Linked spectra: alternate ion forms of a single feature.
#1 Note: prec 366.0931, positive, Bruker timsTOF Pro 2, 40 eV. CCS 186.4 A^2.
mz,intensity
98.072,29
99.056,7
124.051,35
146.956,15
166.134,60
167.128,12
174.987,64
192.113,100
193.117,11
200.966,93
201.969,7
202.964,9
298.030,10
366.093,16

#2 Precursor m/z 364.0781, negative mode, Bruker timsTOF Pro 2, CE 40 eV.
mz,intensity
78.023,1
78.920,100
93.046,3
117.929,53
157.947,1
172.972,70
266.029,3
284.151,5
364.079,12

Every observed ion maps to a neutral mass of 365.0858 from 366.0931 as [M+H]+, 365.0854 from 364.0781 as [M-H]-.
Formula: C15H20BrN5O
Fragments: from the [M-H]- precursor, 284.151 C15H18N5O-, 172.972 C5H6BrN2-, 93.046 C5H5N2-, 78.920 Br-
Name: 4-bromo-N-(3-cyclopentyl-1-methyl-1H-pyrazol-5-yl)-3-ethyl-1H-pyrazole-5-carboxamide
Smiles: CCc1n[nH]c(C(=O)Nc2cc(C3CCCC3)nn2C)c1Br
